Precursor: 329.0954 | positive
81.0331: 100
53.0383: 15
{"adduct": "[M+H]+", "neutral_mass": "328.0882", "formula": "C17H16N2O3S", "fragments": "81.0331 C5H5O+; 53.0383 C4H5+", "rdbe": "11", "smiles": "c1cc(S(=O)(=O)N(Cc2ccco2)c2ccccn2)ccc1C", "instrument": "Orbitrap ID-X", "collision_energy": "NCE 60"}
